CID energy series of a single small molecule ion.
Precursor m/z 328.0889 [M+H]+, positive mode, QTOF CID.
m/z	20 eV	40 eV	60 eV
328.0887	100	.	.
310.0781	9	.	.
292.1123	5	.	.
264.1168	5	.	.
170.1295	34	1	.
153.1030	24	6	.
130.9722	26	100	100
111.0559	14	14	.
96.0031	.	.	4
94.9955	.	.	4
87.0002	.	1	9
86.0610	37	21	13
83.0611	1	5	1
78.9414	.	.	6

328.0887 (C14H19ClN3O2S+) dominates at low energy and 130.9722 (C5H4ClS+) at high energy.
fragments	170.1295 C8H16N3O+; 153.1030 C8H13N2O+; 130.9722 C5H4ClS+; 111.0559 C5H7N2O+; 86.0610 C4H8NO+
formula	C14H18ClN3O2S
smiles	CC(C)c1noc(CCCNC(=O)Cc2ccc(Cl)s2)n1
name	2-(5-chlorothiophen-2-yl)-N-{3-[3-(propan-2-yl)-1,2,4-oxadiazol-5-yl]propyl}acetamide
